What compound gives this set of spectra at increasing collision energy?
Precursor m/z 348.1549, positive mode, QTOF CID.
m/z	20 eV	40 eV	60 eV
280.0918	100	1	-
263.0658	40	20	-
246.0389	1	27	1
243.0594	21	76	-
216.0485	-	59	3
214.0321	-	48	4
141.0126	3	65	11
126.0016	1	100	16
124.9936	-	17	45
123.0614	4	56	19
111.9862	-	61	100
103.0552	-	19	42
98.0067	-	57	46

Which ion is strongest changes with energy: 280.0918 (C13H15FN3OS+) at the low end, 111.9862 (C4H2NOS+) at the high end.
{"adduct": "[M+H]+", "formula": "C18H22FN3OS", "smiles": "NCc1nc(C(=O)N(CCc2ccc(F)cc2)C2CCCC2)cs1"}
